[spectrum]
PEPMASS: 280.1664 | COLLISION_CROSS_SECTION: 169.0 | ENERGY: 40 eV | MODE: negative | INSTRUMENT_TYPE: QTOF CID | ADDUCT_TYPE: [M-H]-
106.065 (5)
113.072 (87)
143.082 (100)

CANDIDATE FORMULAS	C14H23N3O3 (-0.9 ppm), C12H28NO4P (-6.8 ppm), C13H28ClNO3 (-7.5 ppm), C10H19N9O (+8.6 ppm); 11 CHNOPSFCl formulas within 10 ppm
FORMULA	C14H23N3O3
GROUPS	amide, secondary amine, morpholine
SMILES	CCc1noc(CC)c1CNC(=O)C1NCCOC1C
